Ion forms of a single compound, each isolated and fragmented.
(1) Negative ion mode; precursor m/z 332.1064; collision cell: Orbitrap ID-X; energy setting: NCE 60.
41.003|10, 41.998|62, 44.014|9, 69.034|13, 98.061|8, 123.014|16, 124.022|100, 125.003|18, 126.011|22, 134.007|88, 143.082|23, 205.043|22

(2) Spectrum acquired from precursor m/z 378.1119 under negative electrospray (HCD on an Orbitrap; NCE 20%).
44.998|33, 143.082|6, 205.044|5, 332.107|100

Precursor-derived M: 333.1137 from 332.1064 as [M-H]-, 333.1137 from 378.1119 as [M+HCOO]-.
Anyone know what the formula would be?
C16H19N3O3S
What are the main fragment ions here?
from the [M+HCOO]- precursor, 332.107 C16H18N3O3S-, 205.044 C10H9N2OS-, 143.082 C6H11N2O2-
Compound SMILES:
NC(=O)C1(O)CCN(C(=O)CCc2nc3ccccc3s2)CC1
